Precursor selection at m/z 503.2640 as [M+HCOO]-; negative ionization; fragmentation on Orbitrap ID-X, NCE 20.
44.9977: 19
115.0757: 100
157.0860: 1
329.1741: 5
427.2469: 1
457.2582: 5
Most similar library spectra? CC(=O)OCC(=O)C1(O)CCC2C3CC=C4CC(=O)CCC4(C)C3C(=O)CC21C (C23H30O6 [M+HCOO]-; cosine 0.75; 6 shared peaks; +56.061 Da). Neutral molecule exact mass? 458.2668. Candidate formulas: C25H40F2O3S (-1.8 ppm), C27H38O6 (-2.3 ppm), C14H36FN10O4P (+3.3 ppm); 55 CHNOPSFCl formulas within 5 ppm. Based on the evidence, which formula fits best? C27H38O6. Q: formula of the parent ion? C28H39O8-. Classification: Pregnane steroids. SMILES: CC(C)(C)CC(=O)OCC(=O)C1(O)CCC2C3CCC4=CC(=O)C=CC4(C)C3C(O)CC21C. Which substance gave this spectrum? prednisolone tebutate.
